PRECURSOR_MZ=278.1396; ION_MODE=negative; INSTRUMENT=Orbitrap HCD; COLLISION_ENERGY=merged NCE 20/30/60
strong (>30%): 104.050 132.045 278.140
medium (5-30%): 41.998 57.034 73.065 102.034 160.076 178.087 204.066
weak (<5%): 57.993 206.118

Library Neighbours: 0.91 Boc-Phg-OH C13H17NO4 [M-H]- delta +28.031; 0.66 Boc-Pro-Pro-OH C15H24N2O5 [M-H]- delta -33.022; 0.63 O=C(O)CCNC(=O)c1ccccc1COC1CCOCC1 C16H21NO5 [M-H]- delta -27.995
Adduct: [M-H]-
Formula: C15H21NO4
Fragments: 132.045 C8H6NO-, 104.050 C7H6N-, 57.034 C3H5O-
Groups: carboxylic acid, carbamate, benzene ring
Smiles: c1ccccc1CN(CCC(=O)O)C(=O)OC(C)(C)C
